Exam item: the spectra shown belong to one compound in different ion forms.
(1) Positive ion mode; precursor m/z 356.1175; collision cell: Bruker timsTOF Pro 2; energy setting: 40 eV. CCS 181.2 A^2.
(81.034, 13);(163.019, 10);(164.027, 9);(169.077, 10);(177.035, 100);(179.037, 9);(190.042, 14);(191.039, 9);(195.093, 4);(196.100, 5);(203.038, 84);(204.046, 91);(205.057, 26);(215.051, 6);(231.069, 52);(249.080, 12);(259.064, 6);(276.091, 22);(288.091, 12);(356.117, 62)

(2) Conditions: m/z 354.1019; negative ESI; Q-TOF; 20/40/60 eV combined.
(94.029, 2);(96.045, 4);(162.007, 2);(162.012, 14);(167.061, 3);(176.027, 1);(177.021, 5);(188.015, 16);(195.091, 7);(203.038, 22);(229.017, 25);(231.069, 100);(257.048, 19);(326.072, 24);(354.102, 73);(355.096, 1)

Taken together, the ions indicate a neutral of 355.1102 from 356.1175 as [M+H]+, 355.1092 from 354.1019 as [M-H]-.
FORMULA: C19H18ClN3O2
FRAGMENTS: from the [M+H]+ precursor, 276.091 C14H15ClN3O+; 231.069 C13H12ClN2+; 204.046 C14H6NO+; 203.038 C11H8ClN2+; 190.042 C11H9ClN+
SMILES: O=C(NCc1ccco1)C1CCCN1c1ccnc2ccc(Cl)cc12
